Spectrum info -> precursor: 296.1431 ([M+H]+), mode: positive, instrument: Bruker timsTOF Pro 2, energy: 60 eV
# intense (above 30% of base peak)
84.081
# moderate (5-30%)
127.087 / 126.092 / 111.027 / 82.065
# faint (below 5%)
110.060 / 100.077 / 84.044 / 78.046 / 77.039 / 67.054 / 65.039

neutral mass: 295.1354
precursor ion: C14H22N3O2S+
fragments: 127.087 C6H11N2O+; 126.092 C7H12NO+; 111.027 C6H7S+; 100.077 C5H10NO+; 84.081 C5H10N+; 82.065 C5H8N+; 67.054 C5H7+
diagnostic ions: 84.081 = tetrahydropyridinium (piperidine type)
formula: C14H21N3O2S
rdbe: 6
groups: amide, urea, piperidine, thiophene
smiles: CC(=O)NC1CCCN(C(=O)NCCc2ccsc2)C1
name: 3-acetamido-N-[2-(thiophen-3-yl)ethyl]piperidine-1-carboxamide
